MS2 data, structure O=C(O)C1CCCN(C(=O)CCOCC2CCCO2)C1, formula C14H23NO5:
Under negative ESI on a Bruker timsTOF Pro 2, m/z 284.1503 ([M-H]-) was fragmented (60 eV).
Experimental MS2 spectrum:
128.0725 : 1000 / 83.0499 : 112 / 71.0503 : 110 / 71.0141 : 29
